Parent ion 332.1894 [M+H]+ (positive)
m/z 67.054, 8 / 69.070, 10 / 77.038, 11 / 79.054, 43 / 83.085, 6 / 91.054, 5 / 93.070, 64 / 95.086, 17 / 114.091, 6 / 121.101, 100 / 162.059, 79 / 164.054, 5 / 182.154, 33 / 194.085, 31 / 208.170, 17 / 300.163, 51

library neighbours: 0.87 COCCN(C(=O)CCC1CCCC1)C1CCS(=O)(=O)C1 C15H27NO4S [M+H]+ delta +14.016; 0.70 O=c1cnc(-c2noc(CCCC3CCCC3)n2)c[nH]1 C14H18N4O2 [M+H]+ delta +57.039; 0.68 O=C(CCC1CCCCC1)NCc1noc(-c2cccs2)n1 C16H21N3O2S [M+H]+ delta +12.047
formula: C16H29NO4S
smiles: COCCN(C(=O)CCC1CCCCC1)C1CCS(=O)(=O)C1
instrument: Bruker timsTOF Pro 2
collision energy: 40 eV
ccs: 183.3
